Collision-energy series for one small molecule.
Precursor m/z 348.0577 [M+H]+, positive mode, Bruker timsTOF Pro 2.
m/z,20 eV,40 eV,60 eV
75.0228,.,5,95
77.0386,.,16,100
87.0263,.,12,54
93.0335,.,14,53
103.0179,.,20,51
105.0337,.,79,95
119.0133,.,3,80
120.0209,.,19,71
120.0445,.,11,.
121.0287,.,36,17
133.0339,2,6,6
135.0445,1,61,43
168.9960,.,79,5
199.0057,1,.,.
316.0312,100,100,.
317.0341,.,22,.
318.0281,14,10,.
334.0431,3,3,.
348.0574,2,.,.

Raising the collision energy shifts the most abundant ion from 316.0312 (C12H14NO5S2+) to 77.0386 (C6H5+).
FRAGMENTS: 316.0312 C12H14NO5S2+, 168.9960 C7H5O3S+, 135.0445 C8H7O2+, 121.0287 C7H5O2+, 120.0209 C7H4O2+, 119.0133 C7H3O2+, 105.0337 C7H5O+, 103.0179 C7H3O+
FORMULA: C13H17NO6S2
NAME: methyl 3-{[(1,1-dioxo-1lambda6-thiolan-3-yl)methyl]sulfamoyl}benzoate
SMILES: COC(=O)c1cccc(S(=O)(=O)NCC2CCS(=O)(=O)C2)c1
